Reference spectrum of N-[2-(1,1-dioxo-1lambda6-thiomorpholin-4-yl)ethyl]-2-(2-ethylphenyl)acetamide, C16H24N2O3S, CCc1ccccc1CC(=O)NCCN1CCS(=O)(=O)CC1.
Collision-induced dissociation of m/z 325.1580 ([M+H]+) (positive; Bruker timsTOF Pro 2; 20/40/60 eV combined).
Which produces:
strong (>30%): 119.086 [C9H11+] 190.123 [C12H16NO+] 325.159 [C16H25N2O3S+]
medium (5-30%): 91.055 [C7H7+] 117.071 [C9H9+] 162.059 [C6H12NO2S+]
weak (<5%): 103.054 [C8H7+]
